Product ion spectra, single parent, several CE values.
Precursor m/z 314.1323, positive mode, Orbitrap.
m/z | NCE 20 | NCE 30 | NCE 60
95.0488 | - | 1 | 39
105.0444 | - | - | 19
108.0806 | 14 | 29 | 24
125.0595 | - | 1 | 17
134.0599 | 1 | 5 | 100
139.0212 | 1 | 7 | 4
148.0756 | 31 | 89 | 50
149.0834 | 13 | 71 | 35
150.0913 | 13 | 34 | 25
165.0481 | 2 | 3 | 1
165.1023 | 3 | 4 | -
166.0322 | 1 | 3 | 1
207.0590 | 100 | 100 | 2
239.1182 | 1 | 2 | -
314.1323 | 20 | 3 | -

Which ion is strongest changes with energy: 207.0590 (C10H11N2OS+) at the low end, 134.0599 (C8H8NO+) at the high end.
Ionized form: [M+H]+
What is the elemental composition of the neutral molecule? C17H19N3OS
Assigned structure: Cc1cccc(NC(=S)NN=C(C)c2ccc(OC)cc2)c1
